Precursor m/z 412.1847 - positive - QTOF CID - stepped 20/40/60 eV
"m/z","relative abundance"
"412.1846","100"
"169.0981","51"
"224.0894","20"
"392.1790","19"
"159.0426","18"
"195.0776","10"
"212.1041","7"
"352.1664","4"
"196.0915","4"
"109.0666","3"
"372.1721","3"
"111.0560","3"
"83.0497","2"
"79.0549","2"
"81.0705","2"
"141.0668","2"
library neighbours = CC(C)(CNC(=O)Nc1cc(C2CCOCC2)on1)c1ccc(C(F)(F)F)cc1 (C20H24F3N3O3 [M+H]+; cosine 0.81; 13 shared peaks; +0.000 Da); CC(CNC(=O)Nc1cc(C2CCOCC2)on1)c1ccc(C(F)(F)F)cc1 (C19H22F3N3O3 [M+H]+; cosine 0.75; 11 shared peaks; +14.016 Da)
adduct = [M+H]+
formula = C20H24F3N3O3
fragments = 392.1790 C20H24F2N3O3+, 352.1664 C20H22N3O3+, 212.1041 C9H14N3O3+, 196.0915 C11H12F2N+, 195.0776 C9H11N2O3+
neutral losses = FH (hydrogen fluoride) to 392.1790
groups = urea; benzene ring; trifluoromethyl
smiles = CC(C)(CNC(=O)Nc1cc(C2CCOCC2)on1)c1cccc(C(F)(F)F)c1
